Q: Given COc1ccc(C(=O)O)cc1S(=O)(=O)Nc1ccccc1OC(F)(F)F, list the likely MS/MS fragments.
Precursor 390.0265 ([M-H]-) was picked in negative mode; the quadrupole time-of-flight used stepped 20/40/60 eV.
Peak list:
m/z 390.027 (66)
m/z 252.065 (2)
m/z 239.995 (22)
m/z 176.033 (100)
m/z 170.004 (3)
m/z 121.030 (5)
m/z 90.035 (3)
m/z 84.991 (27)
